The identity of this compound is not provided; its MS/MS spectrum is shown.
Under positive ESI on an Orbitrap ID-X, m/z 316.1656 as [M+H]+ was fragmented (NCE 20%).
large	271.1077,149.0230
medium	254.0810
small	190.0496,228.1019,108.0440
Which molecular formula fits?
C17H21N3O3
Annotated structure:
CN(C)C(CNC(=O)c1ccc2c(c1)OCO2)c1cccn1C
